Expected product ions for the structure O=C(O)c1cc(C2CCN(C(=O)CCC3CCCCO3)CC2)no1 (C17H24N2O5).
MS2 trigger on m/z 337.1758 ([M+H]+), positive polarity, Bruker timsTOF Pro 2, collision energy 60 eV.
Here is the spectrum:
(77.040, 33); (79.055, 47); (81.046, 100); (81.071, 56); (82.066, 24); (84.082, 23); (93.070, 24); (94.066, 61); (95.074, 26); (95.086, 50); (97.065, 34); (122.061, 30); (123.093, 28); (151.088, 91); (195.077, 29); (197.093, 62).
Collision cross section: 181.9
